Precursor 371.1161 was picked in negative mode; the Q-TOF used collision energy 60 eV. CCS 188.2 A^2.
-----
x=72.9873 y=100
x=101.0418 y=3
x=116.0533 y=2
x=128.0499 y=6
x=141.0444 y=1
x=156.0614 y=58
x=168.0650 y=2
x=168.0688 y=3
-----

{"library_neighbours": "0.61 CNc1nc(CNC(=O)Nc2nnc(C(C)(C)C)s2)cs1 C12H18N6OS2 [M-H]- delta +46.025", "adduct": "[M-H]-", "neutral_mass": "372.1232", "formula": "C16H19F3N4OS", "smiles": "CC(C)(C)c1nnc(NC(=O)NC(Cc2ccccc2)C(F)(F)F)s1"}
